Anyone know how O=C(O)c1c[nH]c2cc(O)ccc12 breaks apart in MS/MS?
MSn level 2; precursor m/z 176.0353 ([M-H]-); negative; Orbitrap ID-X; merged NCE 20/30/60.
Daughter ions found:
strong (>30%): 132.0454 [C8H6NO-]
medium (5-30%): 176.0351 [C9H6NO3-] 131.0374 [C8H5NO-]
weak (<5%): 104.0505 [C7H6N-]
